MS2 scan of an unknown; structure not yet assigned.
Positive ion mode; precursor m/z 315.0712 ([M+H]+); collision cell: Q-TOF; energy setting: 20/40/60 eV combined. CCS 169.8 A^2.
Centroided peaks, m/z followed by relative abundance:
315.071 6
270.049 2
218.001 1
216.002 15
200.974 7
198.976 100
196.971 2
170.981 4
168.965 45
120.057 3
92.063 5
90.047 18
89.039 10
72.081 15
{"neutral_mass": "314.0630", "precursor_ion": "C13H20BrN2O2+", "fragments": "216.002 C8H11BrNO+, 198.976 C8H8BrO+, 168.965 C7H6Br+, 90.047 C7H6+, 72.081 C4H10N+", "diagnostic_ions": "72.081 = valine immonium", "formula": "C13H19BrN2O2", "rdbe": "5", "groups": "amide; methoxy; primary amine; benzene ring; aryl bromide", "smiles": "COc1ccc(Br)cc1CNC(=O)C(N)C(C)C", "name": "(2S)-2-amino-N-[(5-bromo-2-methoxyphenyl)methyl]-3-methylbutanamide"}
